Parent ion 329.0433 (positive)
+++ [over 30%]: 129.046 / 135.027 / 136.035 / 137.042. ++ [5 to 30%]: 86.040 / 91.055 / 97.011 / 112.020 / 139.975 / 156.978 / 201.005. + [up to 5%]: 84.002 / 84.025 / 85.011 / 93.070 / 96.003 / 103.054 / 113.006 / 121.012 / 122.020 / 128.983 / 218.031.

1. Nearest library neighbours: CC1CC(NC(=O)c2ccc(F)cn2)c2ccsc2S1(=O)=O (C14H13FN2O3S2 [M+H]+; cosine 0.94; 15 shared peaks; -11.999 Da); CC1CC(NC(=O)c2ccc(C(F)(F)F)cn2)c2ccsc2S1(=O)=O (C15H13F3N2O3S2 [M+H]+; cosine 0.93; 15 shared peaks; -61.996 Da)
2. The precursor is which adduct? [M+H]+
3. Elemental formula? C13H13FN2O3S2
4. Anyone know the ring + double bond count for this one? 8
5. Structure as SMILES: C1(C)CC(NC(=O)c2cc(F)c[nH]2)c2ccsc2S1(=O)=O
6. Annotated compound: 4-fluoro-N-[(2S,4S)-2-methyl-1,1-dioxo-2H,3H,4H-1lambda6-thieno[2,3-b]thiopyran-4-yl]-1H-pyrrole-2-carboxamide
7. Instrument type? Bruker timsTOF Pro 2
8. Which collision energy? stepped 20/40/60 eV
9. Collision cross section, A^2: 168.2
